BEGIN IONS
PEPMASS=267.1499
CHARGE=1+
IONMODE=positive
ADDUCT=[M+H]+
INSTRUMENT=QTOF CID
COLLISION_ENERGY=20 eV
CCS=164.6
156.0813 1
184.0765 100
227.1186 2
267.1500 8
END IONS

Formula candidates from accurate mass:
C14H19FN2O2 (-1.6 ppm), C17H18N2O (+2.7 ppm), C16H23ClO (-4.2 ppm), C10H15FN8 (+8.5 ppm); 14 CHNOPSFCl formulas within 10 ppm
Composition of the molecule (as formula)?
C17H18N2O
Major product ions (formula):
184.0765 C12H10NO+
Suggested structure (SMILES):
c1(C)ccnc2c(C(=O)N(C)C(C)C#C)cc(C)cc12
